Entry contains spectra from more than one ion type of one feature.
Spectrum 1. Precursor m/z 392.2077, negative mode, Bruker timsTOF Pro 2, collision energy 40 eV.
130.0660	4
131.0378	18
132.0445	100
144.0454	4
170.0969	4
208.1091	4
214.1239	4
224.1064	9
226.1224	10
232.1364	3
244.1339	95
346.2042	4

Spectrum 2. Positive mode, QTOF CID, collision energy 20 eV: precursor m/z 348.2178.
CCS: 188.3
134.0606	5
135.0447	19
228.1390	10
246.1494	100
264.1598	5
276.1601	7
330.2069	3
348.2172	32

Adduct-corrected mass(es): 347.2095 from 392.2077 as [M+HCOO]-; 347.2105 from 348.2178 as [M+H]+.
- Give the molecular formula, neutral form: C20H29NO4
- Annotate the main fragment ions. from the [M+HCOO]- precursor, 244.1339 C15H18NO2-; 226.1224 C15H16NO-; 224.1064 C15H14NO-; 132.0445 C8H6NO-; 131.0378 C8H5NO-
- Putative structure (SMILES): O=C(NCC1CCCC(O)C1)c1ccccc1COC1CCOCC1
